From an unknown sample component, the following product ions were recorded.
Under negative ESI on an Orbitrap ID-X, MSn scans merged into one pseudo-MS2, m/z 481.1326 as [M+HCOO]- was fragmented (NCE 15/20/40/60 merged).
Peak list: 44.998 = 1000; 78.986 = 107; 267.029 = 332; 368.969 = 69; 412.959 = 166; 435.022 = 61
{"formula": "C20H25ClN4O3S", "smiles": "Cc1cnc(-c2cc(N3CCN(C(=O)CCS(C)(=O)=O)CC3)ncc2Cl)c(C)c1"}
